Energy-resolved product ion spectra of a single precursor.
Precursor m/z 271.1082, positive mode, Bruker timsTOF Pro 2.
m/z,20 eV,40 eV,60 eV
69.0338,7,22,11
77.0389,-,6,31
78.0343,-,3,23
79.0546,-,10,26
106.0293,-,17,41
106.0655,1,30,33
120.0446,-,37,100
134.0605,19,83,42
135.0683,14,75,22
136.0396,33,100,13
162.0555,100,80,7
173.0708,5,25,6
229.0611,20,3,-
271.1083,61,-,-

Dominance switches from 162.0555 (C9H8NO2+) to 120.0446 (C7H6NO+) across the collision energy range.
Which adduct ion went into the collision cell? [M+H]+
Give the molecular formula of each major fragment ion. 229.0611 C12H9N2O3+, 173.0708 C10H9N2O+, 162.0555 C9H8NO2+, 136.0396 C7H6NO2+, 135.0683 C8H9NO+, 134.0605 C8H8NO+, 120.0446 C7H6NO+, 106.0655 C7H8N+
Neutral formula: C15H14N2O3
Elucidated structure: O=C(c1cc(C2CC2)on1)N1CCOc2ccccc21
